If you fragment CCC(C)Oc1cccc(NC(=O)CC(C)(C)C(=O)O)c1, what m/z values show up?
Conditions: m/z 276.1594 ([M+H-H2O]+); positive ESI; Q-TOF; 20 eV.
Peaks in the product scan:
#1 108.0444 <0.02>
#2 110.0604 <0.02>
#3 136.0398 <0.29>
#4 150.0921 <0.12>
#5 192.1027 <1.00>
#6 206.1544 <0.06>
#7 220.0976 <0.08>
#8 248.1652 <0.10>
#9 276.1599 <0.31>
Collision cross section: 172.9
